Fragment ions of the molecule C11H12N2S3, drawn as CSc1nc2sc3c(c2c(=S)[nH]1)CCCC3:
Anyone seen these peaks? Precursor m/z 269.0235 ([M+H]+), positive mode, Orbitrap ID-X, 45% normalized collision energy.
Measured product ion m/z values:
Large: 220.013; 221.021; 269.024; 235.036; 156.989; 195.017
Medium: 210.041; 167.994; 196.025; 159.005; 191.981; 74.006; 162.037; 153.978; 226.977; 192.989
